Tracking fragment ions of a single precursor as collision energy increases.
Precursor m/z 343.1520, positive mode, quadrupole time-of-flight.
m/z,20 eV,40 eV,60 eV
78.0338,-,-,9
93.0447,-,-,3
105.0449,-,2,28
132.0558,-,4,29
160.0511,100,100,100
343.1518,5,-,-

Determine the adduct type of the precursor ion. [M+H]+. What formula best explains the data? C16H18N6O3. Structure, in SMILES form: Cc1ccn2ncc(C(=O)N3CC(C)OC(c4nc(C)no4)C3)c2n1.
